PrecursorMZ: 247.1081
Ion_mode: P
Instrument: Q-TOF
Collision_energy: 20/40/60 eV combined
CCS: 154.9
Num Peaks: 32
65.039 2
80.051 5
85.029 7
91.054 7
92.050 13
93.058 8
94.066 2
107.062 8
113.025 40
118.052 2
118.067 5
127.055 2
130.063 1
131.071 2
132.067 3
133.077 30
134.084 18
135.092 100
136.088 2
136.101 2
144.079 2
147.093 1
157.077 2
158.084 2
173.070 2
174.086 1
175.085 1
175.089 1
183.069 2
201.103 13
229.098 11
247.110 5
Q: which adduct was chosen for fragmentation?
[M+H]+
So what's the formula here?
C13H14N2O3
Structure, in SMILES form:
O=C(O)C1CC1C(=O)N1CCNc2ccccc21
